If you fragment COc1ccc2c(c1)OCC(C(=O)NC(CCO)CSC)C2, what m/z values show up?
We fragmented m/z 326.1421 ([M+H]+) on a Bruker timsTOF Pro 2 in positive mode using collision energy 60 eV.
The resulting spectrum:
HIGH, >30%: 77.0385 [C6H5+]	79.0540 [C6H7+]	103.0545 [C8H7+]	105.0704 [C8H9+]	135.0809 [C9H11O+]	137.0600 [C8H9O2+]	163.0759 [C10H11O2+]
MID, 5-30%: 71.0489 [C4H7O+]	85.0105 [C4H5S+]	86.0185 [C4H6S+]	88.0757 [C4H10NO+]	91.0544 [C7H7+]	94.0409 [C6H6O+]	101.0422 [C5H9S+]	107.0492 [C7H7O+]	109.0650 [C7H9O+]	120.0578 [C8H8O+]	121.0652 [C8H9O+]	131.0490 [C9H7O+]	147.0433 [C9H7O2+]
CCS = 171.6
